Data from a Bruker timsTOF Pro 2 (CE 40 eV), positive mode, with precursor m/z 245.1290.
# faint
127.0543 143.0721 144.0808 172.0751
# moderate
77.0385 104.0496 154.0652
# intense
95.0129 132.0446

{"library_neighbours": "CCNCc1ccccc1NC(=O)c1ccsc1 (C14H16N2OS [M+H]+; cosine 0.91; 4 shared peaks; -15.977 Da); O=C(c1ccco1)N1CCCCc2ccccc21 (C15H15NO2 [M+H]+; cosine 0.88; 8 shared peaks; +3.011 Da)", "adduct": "[M+H]+", "candidate_formulas": "C7H16N8S (-0.6 ppm), C14H16N2O2 (+2.2 ppm), C11H20ClF3 (+4.8 ppm), C8H18F2N2O4 (-7.1 ppm), C7H13FN8O (+8.6 ppm); 12 CHNOPSFCl formulas within 10 ppm", "formula": "C14H16N2O2", "precursor_ion": "C14H17N2O2+", "groups": "amide; tertiary amine; benzene ring; furan", "smiles": "CN(C)Cc1ccccc1NC(=O)c1ccoc1"}
